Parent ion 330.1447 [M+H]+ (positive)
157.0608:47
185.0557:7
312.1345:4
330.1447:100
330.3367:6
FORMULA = C17H19N3O4
PRECURSOR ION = C17H20N3O4+
FRAGMENTS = 312.1345 C17H18N3O3+
NEUTRAL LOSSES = H2O (water) to 312.1345
GROUPS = amide, methoxy, benzene ring, pyrimidine
SMILES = CCC1CN(C(=O)c2nc(OC)cc(OC)n2)c2ccccc2O1
INSTRUMENT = Orbitrap ID-X
COLLISION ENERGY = NCE 20%
